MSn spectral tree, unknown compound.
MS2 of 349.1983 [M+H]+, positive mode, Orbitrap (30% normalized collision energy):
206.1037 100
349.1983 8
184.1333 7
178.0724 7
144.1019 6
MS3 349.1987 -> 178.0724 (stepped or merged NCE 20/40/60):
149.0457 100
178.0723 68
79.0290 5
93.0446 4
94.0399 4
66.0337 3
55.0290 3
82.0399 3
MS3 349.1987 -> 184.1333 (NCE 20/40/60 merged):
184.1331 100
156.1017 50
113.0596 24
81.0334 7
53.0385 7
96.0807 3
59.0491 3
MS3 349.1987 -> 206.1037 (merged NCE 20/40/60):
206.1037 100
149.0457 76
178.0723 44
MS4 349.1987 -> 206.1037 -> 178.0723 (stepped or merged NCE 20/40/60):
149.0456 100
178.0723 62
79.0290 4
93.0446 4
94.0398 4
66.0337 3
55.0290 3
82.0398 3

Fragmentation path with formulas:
C16H25N6O3+ -(C9H17NO2)-> C7H8N5O+
C16H25N6O3+ -(C6H7N5O)-> C10H18NO2+
C16H25N6O3+ -(C7H13NO2)-> C9H12N5O+ -(C2H4)-> C7H8N5O+
Determine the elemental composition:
C16H24N6O3
Q: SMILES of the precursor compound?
COC(=O)C1CCN(CCCNc2nc3c(cnn3C)c(=O)[nH]2)CC1
